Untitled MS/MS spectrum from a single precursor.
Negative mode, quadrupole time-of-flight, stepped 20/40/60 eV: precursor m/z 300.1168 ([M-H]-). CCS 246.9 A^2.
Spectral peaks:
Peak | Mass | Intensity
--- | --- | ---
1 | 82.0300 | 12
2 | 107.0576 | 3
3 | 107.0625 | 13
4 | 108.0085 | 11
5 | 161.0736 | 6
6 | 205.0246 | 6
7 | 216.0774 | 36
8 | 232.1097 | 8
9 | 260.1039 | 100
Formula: C13H17F2N3O3
Smiles: CC1Cc2c(C(=O)N3CCOC(F)(F)C3)n[nH]c2C(C)O1
